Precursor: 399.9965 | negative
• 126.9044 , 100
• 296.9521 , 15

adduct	[M-H]-
neutral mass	401.0037
formula	C14H13FIN3O2
fragments	126.9044 I-
rdbe	9
smiles	CNc1cc(=O)n(C2CC2)c(=O)n1-c1ccc(I)cc1F
instrument	Orbitrap ID-X
collision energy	NCE 20
